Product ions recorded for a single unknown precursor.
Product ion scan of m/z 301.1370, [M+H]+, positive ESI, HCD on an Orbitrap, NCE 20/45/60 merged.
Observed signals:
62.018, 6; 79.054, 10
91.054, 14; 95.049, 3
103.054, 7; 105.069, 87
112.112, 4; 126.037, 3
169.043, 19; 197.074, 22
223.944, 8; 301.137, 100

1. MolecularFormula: C17H20N2OS
2. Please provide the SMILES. Cc1nc(-c2ccc(C(=O)NC3CCCCC3)cc2)cs1
